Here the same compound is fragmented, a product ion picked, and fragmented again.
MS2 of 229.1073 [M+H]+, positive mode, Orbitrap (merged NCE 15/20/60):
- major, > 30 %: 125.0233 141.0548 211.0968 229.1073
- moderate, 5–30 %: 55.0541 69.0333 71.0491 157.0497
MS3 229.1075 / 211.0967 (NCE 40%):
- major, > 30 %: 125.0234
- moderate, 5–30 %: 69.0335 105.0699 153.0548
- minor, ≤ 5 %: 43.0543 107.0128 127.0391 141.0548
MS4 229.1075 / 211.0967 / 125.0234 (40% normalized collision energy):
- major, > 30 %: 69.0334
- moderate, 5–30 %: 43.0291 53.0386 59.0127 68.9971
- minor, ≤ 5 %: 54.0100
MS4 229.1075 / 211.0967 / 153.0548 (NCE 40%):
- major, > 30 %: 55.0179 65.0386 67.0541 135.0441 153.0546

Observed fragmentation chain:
C11H17O5+, minus H2O gives C11H15O4+, minus C5H10O gives C6H5O3+
C11H17O5+, minus H2O gives C11H15O4+, minus C3H6O gives C8H9O3+
FORMULA	C11H16O5
CLASS	Pyranones and derivatives
SMILES	CCCC(O)C(O)c1cc(OC)cc(=O)o1
NAME	(1'S,2'R)-LL-P880gamma
